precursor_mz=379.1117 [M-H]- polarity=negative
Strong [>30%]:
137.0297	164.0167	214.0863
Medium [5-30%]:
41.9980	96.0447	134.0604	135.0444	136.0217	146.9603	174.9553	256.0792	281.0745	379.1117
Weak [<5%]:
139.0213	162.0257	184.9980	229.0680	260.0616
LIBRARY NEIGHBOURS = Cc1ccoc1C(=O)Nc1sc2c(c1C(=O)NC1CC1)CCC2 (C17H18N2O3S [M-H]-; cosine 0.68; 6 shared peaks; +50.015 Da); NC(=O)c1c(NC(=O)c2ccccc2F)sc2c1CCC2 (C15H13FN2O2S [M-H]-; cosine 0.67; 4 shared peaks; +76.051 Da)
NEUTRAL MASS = 380.1195
CANDIDATE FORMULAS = C21H20N2O3S (-1.3 ppm), C21H17F5O (-2.6 ppm), C14H22F5O4P (+3.7 ppm); 68 CHNOPSFCl formulas within 5 ppm
FORMULA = C21H20N2O3S
SMILES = Cc1ccccc1C(=O)Nc1sc2c(c1C(=O)NCc1ccco1)CCC2
INSTRUMENT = Orbitrap ID-X
COLLISION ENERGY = NCE 45%
